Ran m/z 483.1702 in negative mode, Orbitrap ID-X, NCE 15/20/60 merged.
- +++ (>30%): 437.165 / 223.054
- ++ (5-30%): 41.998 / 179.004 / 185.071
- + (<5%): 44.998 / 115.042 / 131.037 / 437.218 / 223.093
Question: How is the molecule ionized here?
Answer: [M+HCOO]-
Question: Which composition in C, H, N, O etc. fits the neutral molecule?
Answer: C23H26N4O3S
Question: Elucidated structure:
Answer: CCn1c(C(=O)NCCc2c[nH]c3ccccc23)cc2cc(S(=O)(=O)N(C)C)ccc21
Question: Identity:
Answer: 5-(DIMETHYLSULFAMOYL)-1-ETHYL-N-[2-(1H-INDOL-3-YL)ETHYL]-1H-INDOLE-2-CARBOXAMIDE
